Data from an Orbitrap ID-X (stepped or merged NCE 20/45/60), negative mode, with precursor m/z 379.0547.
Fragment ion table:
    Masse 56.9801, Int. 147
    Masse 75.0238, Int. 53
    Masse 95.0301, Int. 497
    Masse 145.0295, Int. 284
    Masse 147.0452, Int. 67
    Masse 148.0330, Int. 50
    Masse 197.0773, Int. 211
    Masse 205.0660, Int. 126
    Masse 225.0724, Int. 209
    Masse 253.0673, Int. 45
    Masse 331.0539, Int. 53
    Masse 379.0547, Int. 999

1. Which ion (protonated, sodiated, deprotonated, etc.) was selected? [M-H]-
2. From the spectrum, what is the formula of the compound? C20H13FN2O3S
3. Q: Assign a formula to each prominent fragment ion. 197.0773 C14H10F-; 145.0295 C9H5O2-; 95.0301 C6H4F-
4. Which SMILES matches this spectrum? O=C1C(=O)N(c2nccs2)C(c2ccccc2F)C1=C(O)c1ccccc1
